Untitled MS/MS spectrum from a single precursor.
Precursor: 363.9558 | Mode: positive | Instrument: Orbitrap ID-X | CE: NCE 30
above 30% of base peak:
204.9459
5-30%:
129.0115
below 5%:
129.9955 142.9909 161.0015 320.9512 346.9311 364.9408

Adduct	[M+H]+
Neutral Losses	CHNO (isocyanic acid) to 320.9512
Formula	C11H8BrF2N3O2S
Groups	amide, benzene ring, aryl fluoride, aryl bromide
Smiles	c1(N)snc(OCc2c(F)cc(Br)cc2F)c1C(N)=O
